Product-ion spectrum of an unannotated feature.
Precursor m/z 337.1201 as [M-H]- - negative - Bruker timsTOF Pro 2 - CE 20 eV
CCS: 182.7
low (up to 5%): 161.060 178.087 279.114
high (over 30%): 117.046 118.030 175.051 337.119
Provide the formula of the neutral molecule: C19H18N2O4. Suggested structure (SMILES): Cc1ccc(C(CC(=O)O)NC(=O)COc2ccc(C#N)cc2)cc1.
